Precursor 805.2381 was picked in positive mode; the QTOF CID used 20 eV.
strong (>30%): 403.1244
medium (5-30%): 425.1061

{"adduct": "[2M+H]+", "formula": "C17H13F3N8O"}
